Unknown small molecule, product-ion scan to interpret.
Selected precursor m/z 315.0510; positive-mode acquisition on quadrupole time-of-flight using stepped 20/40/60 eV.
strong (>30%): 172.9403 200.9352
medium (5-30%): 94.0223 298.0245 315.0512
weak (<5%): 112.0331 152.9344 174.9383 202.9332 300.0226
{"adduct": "[M+H]+", "formula": "C13H16BrFN2O", "smiles": "NCC1CCN(C(=O)c2cc(F)ccc2Br)CC1"}
